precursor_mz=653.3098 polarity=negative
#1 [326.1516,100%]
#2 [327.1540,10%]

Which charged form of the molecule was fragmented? [2M-H]-
Empirical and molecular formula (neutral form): C18H21N3O3
How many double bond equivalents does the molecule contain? 10
MS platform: Bruker timsTOF Pro 2
Collision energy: 20 eV
Collision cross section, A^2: 243.0
